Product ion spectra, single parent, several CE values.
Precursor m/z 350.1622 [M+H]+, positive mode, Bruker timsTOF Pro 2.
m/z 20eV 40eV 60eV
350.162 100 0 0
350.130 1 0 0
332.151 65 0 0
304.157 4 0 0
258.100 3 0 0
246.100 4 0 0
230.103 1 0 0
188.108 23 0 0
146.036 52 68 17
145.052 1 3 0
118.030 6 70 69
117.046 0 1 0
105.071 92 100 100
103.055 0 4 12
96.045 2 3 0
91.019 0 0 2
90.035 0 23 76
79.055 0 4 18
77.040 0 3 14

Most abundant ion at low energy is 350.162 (C19H20N5O2+); at high energy it is 105.071 (C8H9+).
1. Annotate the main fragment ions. 332.151 C19H18N5O+; 188.108 C12H14NO+; 146.036 C7H4N3O+; 105.071 C8H9+; 103.055 C8H7+; 79.055 C6H7+; 77.040 C6H5+
2. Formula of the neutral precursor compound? C19H19N5O2
3. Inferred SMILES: Cc1ccc(CN2CCC(NC(=O)c3ccc4[nH]nnc4c3)C2=O)cc1
